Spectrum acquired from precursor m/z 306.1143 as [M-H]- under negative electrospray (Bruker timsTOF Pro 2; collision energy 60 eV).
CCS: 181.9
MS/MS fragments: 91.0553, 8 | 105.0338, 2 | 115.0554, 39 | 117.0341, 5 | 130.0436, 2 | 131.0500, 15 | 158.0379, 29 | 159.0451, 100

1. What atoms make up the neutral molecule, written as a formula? C19H17NO3
2. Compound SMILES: CCc1ccc(NC(=O)c2cc(=O)c3cc(C)ccc3o2)cc1
